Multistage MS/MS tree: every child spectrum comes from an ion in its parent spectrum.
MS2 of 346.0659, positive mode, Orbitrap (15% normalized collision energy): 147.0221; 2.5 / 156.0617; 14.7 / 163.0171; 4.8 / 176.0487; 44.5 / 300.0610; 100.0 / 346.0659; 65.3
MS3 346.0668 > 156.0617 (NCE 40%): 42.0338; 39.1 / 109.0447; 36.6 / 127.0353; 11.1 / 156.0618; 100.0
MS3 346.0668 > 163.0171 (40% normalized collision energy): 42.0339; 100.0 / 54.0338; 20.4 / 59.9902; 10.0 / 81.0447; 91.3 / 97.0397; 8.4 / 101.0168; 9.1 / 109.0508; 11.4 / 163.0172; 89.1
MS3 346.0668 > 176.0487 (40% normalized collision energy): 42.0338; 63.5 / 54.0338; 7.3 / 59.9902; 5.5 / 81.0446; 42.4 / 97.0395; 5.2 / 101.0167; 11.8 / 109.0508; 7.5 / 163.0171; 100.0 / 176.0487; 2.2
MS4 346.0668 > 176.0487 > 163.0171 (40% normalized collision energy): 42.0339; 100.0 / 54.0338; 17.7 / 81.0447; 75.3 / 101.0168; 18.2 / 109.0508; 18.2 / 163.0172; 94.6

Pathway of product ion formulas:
C13H14F2N3O4S+ -(C5H6N2O4S)-> C8H8F2N+
C13H14F2N3O4S+ -(C8H4F2O2)-> C5H10N3O2S+
{"adduct": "[M+H]+", "formula": "C13H13F2N3O4S", "smiles": "O=C(O)C(c1c(F)cccc1F)N(C)S(=O)(=O)c1cn(C)cn1"}
